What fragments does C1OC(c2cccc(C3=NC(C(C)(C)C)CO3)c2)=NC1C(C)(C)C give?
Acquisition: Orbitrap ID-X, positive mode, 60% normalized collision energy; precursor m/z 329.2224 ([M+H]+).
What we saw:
# > 30 %
91.0539 [C7H7+], 202.1225 [C13H16NO+], 230.1176 [C14H16NO2+]
# 5–30 %
55.0540 [C4H7+], 57.0696 [C4H9+], 124.0390, 145.0520 [C9H7NO+], 148.0390, 203.1303 [C13H17NO+], 217.1462, 271.1444 [C16H19N2O2+], 329.2222 [C20H29N2O2+]
